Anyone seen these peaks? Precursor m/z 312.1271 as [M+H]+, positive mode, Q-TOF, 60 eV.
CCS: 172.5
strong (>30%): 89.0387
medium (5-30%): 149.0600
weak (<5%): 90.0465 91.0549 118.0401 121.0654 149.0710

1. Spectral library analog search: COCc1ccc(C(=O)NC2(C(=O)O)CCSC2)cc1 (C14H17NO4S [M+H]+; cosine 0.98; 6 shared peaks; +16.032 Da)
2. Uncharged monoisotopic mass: 311.1191
3. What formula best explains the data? C15H21NO4S
4. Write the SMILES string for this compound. COCc1ccc(C(=O)N2CCS(=O)(=O)CCC2C)cc1
